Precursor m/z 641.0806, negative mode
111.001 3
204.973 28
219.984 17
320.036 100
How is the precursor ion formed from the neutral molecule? [2M-H]-. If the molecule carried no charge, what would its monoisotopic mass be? 321.0438. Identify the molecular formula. C12H16ClNO5S. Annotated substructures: carboxylic acid; methoxy; sulfonamide; benzene ring; aryl chloride. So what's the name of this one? 2-(3-chloro-4-methoxybenzenesulfonamido)pentanoic acid. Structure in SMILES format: CCCC(NS(=O)(=O)c1ccc(OC)c(Cl)c1)C(=O)O. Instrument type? Bruker timsTOF Pro 2. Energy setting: 20/40/60 eV combined. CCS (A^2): 230.8.
